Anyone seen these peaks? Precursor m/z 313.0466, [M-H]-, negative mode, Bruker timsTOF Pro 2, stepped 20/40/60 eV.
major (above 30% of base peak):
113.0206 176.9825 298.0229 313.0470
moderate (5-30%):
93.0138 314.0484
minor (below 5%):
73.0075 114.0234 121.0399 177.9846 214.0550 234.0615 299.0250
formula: C13H12F2N2O3S
smiles: COc1ccc(NS(=O)(=O)c2cccc(F)c2F)c(C)n1
